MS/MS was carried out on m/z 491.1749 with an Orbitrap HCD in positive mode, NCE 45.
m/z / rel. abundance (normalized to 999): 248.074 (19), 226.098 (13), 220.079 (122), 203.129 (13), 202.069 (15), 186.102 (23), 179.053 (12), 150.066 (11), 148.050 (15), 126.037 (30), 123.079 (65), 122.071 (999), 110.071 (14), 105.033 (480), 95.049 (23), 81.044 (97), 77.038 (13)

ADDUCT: [M+H]+
FORMULA: C26H26N4O4S
SMILES: CC(=C(CCOC(=O)c1ccccc1)SC(=O)c1ccccc1)N(C=O)Cc1cnc(C)nc1N
NAME: Bentiamine
